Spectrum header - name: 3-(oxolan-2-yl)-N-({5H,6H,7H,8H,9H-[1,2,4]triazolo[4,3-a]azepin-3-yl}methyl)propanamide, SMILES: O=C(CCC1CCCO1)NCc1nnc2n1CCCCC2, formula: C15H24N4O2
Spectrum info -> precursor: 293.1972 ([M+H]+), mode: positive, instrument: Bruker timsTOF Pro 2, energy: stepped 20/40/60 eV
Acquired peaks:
abundant, >30%	293.198 [C15H25N4O2+],167.130 [C8H15N4+],150.103 [C8H12N3+],138.103 [C7H12N3+]
less abundant, 5-30%	85.028 [C4H5O2+],96.056 [C4H6N3+],127.076 [C7H11O2+],81.070 [C6H9+],96.081 [C6H10N+]
low abundance, <5%	79.054 [C6H7+],83.048 [C5H7O+]
